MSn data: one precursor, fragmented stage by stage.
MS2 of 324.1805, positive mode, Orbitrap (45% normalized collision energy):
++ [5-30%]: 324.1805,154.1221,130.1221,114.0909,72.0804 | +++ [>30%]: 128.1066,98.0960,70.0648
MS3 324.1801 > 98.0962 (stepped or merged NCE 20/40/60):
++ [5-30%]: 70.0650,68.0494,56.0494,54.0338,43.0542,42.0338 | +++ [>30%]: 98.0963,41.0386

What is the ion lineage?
C17H26NO5+ -(C11H14O5)-> C6H12N+
Q: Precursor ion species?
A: [M+H]+
Q: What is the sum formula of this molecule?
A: C17H25NO5
Q: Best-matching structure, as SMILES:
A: COC(=O)c1ccc(OCC(O)CN2CC(C)OC(C)C2)cc1
